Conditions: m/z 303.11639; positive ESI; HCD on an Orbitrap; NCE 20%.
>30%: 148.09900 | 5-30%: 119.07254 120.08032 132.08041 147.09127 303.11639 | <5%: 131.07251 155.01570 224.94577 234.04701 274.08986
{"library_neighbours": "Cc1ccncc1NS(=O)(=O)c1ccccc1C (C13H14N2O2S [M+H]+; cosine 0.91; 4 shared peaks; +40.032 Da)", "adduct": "[M+H]+", "formula": "C16H18N2O2S"}
